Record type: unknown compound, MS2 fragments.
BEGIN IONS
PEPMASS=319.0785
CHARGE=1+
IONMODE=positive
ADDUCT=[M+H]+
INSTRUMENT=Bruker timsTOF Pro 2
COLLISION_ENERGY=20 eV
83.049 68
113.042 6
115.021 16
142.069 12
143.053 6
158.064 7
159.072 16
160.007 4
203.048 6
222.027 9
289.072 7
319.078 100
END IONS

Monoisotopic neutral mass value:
318.0708
Identify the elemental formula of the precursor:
C12H19N2O4S2+
Which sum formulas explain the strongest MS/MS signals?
222.027 C7H12NO3S2+; 159.072 C7H13NOS+; 142.069 C7H12NS+; 115.021 C5H7OS+; 83.049 C5H7O+
What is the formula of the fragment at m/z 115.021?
C5H7OS+
Which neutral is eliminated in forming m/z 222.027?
C5H7NO
Determine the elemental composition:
C12H18N2O4S2
RDBE:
5
Contained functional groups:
sulfonamide, thioether
Structure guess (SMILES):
Cc1noc(C)c1S(=O)(=O)N1CCSC2COCCC21
